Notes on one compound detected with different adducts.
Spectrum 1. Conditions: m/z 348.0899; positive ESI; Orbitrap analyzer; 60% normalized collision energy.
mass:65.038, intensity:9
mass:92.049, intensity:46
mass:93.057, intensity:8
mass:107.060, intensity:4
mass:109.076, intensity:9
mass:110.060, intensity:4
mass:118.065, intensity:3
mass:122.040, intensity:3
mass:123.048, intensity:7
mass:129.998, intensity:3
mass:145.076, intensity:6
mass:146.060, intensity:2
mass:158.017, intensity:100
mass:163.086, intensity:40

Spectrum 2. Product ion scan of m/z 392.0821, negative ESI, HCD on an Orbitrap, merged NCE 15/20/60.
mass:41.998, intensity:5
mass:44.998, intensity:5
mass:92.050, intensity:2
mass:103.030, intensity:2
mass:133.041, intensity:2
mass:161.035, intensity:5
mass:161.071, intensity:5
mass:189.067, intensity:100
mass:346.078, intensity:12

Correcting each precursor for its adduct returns 347.0826 from 348.0899 as [M+H]+, 347.0839 from 392.0821 as [M+HCOO]-.
{"formula": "C17H15ClFN3O2", "fragments": "from the [M+H]+ precursor, 163.086 C9H11N2O+; 158.017 C7H6ClFN+; 109.076 C6H9N2+; 93.057 C6H7N+; 92.049 C6H6N+", "name": "EiM08-09420", "smiles": "O=C(NCc1cccnc1)C1CC(=O)N(c2ccc(Cl)c(F)c2)C1"}
